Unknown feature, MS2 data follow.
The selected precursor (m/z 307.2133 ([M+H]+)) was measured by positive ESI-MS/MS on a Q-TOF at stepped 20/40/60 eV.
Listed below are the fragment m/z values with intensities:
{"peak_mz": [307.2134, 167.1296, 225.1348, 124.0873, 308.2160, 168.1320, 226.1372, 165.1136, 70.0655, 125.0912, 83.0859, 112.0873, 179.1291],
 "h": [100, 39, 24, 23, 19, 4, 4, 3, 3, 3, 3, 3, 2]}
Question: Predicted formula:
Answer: C16H26N4O2
Question: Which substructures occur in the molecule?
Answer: amide
Question: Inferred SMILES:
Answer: C1CCCCC1OCC(=O)N1CCn2c(nnc2C(C)C)C1
